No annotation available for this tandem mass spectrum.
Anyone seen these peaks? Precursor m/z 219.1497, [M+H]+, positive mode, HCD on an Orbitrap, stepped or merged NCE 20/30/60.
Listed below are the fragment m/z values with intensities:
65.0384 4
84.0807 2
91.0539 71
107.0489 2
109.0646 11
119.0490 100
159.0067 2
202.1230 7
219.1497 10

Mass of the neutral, [M+H]+ basis: 219.1497 - 1.0073 = 218.1424 Da
With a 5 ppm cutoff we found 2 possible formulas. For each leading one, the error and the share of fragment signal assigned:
C13H18N2O +2.3 ppm, 99%
C10H19FN2O2 -2.9 ppm, 1%
Best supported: C13H18N2O, mass error +2.3 ppm, RDBE 6.
Can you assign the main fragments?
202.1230 C13H16NO+, loss of ammonia (H3N)
119.0490 C8H7O+, loss of C5H12N2
91.0539 C7H7+, loss of C6H12N2O
65.0384 C5H5+, loss of C8H14N2O
Rough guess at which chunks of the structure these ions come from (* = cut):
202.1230 *C1CCN(C(=O)c2ccccc2C)CC1
119.0490 *C(=O)c1ccccc1C
91.0539 *c1ccccc1C
Compound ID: 1-(2-METHYLBENZOYL)PIPERIDIN-4-AMINE; molecular formula C13H18N2O; SMILES Cc1ccccc1C(=O)N1CCC(N)CC1
